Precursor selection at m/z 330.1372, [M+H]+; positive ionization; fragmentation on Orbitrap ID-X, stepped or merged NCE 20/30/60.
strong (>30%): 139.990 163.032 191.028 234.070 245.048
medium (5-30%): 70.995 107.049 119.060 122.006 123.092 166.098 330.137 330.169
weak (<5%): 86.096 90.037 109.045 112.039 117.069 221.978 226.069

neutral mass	329.1310
formula	C16H19N5OS
rdbe	10
smiles	Cc1cc(C)n(CCNC(=O)c2nc(-n3cccc3)sc2C)n1
name	N-[2-(3,5-dimethyl-1H-pyrazol-1-yl)ethyl]-5-methyl-2-(1H-pyrrol-1-yl)-1,3-thiazole-4-carboxamide
